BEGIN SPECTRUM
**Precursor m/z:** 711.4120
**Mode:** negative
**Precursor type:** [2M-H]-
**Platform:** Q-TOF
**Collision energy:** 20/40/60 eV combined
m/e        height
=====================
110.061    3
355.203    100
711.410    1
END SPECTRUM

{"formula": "C21H28N2O3", "fragments": "355.203 C21H27N2O3-", "smiles": "O=C(O)C1CCC(C(=O)N2CCC3(CCc4ccccc4C3)CC2)CN1"}
